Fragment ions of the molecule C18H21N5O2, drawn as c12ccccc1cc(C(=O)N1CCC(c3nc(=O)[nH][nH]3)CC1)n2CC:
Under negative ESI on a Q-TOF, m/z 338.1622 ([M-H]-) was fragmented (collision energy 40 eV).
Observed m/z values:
116.050 100 C8H6N-
138.067 54 C6H8N3O-
150.067 79 C7H8N3O-
178.096 4
338.161 64 C18H20N5O2-
